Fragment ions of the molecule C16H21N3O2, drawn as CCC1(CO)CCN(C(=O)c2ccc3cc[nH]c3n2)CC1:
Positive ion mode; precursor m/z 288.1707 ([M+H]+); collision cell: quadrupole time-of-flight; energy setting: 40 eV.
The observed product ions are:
+++ >30%	117.046 [C7H5N2+]
++ 5-30%	145.041 [C8H5N2O+] / 135.056
+ <5%	126.129 [C8H16N+]
CCS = 167.5
